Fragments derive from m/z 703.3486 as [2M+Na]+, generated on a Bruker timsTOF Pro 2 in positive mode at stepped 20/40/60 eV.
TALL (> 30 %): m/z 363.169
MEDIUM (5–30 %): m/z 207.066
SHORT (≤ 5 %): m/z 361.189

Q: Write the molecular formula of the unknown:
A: C20H24N2O3
